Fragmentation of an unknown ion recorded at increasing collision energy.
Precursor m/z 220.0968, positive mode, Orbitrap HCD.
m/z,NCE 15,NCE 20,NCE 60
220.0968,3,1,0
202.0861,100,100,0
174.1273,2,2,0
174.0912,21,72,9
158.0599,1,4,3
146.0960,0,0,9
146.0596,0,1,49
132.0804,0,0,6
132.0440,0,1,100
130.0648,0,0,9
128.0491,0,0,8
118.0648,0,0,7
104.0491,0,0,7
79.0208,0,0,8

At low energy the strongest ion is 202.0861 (C12H12NO2+), but at high energy 132.0440 (C8H6NO+) outgrows it.
{"adduct": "[M+H]+", "fragments": "202.0861 C12H12NO2+, 174.0912 C11H12NO+, 146.0596 C9H8NO+, 132.0440 C8H6NO+", "formula": "C12H13NO3", "smiles": "O=C(O)CCC1Cc2ccccc2NC1=O"}
